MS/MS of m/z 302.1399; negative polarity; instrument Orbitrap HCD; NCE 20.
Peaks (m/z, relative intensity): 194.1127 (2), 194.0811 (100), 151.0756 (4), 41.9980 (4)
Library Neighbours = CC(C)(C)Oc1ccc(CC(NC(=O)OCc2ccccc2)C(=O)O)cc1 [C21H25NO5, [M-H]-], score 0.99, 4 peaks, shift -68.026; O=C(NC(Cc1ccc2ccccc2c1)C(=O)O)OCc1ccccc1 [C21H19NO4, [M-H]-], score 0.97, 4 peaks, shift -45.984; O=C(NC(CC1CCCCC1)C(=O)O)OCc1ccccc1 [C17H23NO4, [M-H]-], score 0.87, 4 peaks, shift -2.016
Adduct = [M-H]-
Candidate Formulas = C17H21NO4 (+0.4 ppm), C9H23ClFN5O3 (-0.6 ppm), C11H22N5O3P (+3.8 ppm), C12H21F4NO3 (+4.7 ppm), C18H22FNS (+4.9 ppm); 13 CHNOPSFCl formulas within 5 ppm
Formula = C17H21NO4
Fragments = 41.9980 CNO-
Diagnostic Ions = 41.9980 = cyanate
Smiles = O=C(NC(C(=O)O)C(C1CC1)C1CC1)OCc1ccccc1
